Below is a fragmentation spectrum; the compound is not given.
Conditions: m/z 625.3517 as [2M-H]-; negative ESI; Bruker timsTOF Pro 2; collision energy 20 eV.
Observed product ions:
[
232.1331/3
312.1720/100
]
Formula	C18H23N3O2
Smiles	O=C(O)CC(c1ccccc1)C1CCN(Cc2cc[nH]n2)CC1
